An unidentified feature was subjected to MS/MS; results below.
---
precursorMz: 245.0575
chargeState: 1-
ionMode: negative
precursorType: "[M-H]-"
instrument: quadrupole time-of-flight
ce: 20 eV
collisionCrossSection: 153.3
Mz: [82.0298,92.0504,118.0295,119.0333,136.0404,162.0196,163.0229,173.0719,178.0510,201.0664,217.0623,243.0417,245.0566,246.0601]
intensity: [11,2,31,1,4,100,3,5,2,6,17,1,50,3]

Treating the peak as [M-H]- leaves a neutral of 245.0575 + 1.0073 = 246.0648 Da.
We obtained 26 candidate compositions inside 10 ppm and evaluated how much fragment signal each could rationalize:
C7H13F3N2O2S -0.8 ppm, 73%
C12H10N2O4 +2.9 ppm, 96%
C10H12F2N2OS +3.8 ppm, 93%
C7H11ClN6O2 +6.4 ppm, 83%
With C12H10N2O4, the peak at m/z 201.0664 becomes C11H9N2O2-; with C10H12F2N2OS it stays unassigned.
C12H10N2O4 explains the most fragment signal, so it is taken as the formula (+2.9 ppm, 9 rings plus double bonds).
Subformula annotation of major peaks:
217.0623 C11H9N2O3-, loss of carbon monoxide (CO)
201.0664 C11H9N2O2-, loss of carbon dioxide (CO2)
173.0719 C10H9N2O-, loss of C2O3
162.0196 C8H4NO3-, loss of C4H5NO
136.0404 C7H6NO2-, loss of C5H3NO2
118.0295 C7H4NO-, loss of C5H5NO3
82.0298 C4H4NO-, loss of C8H5NO3
Bond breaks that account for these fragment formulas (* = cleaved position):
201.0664 *c1ccc(NC(=O)Cc2ccon2)cc1
162.0196 *C(=O)Nc1ccc(C(=O)O)cc1
136.0404 *Nc1ccc(C(=O)O)cc1
82.0298 *Cc1ccon1
Answer: 4-[2-(1,2-oxazol-3-yl)acetamido]benzoic acid; C12H10N2O4; O=C(Cc1ccon1)Nc1ccc(C(=O)O)cc1
